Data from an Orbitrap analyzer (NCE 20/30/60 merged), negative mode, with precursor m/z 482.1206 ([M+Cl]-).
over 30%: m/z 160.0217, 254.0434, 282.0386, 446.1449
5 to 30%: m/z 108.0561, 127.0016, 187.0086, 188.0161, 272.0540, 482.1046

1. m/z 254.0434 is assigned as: C15H9FNS-
2. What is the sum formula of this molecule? C24H22FN5OS
3. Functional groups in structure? amide, benzene ring, indole, piperazine, pyrimidine, aryl fluoride
4. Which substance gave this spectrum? 2-{2-[(3-FLUOROPHENYL)SULFANYL]-1H-INDOL-3-YL}-1-[4-(PYRIMIDIN-2-YL)PIPERAZIN-1-YL]ETHAN-1-ONE
5. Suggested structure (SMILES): O=C(Cc1c(Sc2cccc(F)c2)[nH]c2ccccc12)N1CCN(c2ncccn2)CC1
